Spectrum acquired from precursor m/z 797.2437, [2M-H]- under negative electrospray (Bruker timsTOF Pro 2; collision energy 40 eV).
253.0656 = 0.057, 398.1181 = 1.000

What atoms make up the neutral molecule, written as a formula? C20H21N3O4S. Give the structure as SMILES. c1cc(S(=O)(=O)N(C)C)ccc1C(C)NC(=O)c1cc(O)nc2ccccc12.
